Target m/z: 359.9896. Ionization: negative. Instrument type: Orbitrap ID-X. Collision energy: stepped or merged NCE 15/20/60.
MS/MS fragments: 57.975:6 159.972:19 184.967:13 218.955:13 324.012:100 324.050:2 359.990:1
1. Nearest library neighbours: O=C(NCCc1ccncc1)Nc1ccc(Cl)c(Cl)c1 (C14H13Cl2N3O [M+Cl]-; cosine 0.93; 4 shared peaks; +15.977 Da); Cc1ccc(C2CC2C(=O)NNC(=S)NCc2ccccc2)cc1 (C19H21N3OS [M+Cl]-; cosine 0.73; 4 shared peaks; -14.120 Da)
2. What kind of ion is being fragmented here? [M+Cl]-
3. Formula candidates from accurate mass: C11H9FN5O2PS (+1.0 ppm), C14H13Cl2N3S (-1.6 ppm), C9H9F6NO3S (-1.6 ppm), C11H16ClNO4S2 (-2.2 ppm); 41 CHNOPSFCl formulas within 5 ppm
4. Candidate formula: C14H13Cl2N3S
5. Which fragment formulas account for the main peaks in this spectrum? 324.012 C14H12Cl2N3S-; 159.972 C6H4Cl2N-; 57.975 CNS-
6. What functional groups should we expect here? aniline nitrogen, benzene ring, pyridine, aryl chloride
7. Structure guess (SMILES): S=C(NCCc1ccccn1)Nc1ccc(Cl)c(Cl)c1
